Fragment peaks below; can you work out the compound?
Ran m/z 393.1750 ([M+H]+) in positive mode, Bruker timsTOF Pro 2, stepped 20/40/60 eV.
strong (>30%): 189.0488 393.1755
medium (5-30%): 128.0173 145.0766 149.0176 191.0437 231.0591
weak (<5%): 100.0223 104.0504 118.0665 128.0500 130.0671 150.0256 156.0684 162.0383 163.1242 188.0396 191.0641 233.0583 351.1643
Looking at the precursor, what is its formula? C22H25N4OS+. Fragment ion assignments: 351.1643 C20H23N4S+, 231.0591 C12H11N2OS+, 189.0488 C10H9N2S+, 162.0383 C9H8NS+, 150.0256 C7H6N2S+, 145.0766 C9H9N2+. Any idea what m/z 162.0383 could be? C9H8NS+. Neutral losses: C2H2O (ketene) to 351.1643. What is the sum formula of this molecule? C22H24N4OS. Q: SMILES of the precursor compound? CC(=O)N(c1ccccc1)c1nc(CN2CCC(Cc3ccncc3)C2)cs1.
